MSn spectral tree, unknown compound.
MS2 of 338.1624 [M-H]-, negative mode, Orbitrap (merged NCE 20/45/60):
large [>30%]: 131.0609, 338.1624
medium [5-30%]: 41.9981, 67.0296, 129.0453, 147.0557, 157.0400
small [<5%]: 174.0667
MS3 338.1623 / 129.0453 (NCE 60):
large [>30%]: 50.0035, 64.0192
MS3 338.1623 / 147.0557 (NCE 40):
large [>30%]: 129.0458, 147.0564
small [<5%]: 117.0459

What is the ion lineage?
C18H20N5O2-, minus C10H15N3O2 gives C8H5N2-
C18H20N5O2-, minus C10H13N3O gives C8H7N2O-
1. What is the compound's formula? C18H21N5O2
2. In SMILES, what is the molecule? O=C(Cc1c[nH]c2cccnc12)NC1CC(Cn2cccn2)CC1O
